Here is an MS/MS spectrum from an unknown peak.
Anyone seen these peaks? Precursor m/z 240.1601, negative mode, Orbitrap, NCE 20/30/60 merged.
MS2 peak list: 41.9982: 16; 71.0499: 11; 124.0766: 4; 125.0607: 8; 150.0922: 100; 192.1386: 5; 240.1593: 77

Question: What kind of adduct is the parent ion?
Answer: [M-H]-
Question: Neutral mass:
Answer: 241.1678
Question: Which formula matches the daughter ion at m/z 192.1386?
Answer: C12H18NO-
Question: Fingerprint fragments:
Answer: 41.9982 = cyanate
Question: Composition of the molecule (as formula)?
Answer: C13H23NO3
Question: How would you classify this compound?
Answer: Fatty amides
Question: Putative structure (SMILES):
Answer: CC=CC=C(C)C(=O)NC(CO)C(C)(O)CC
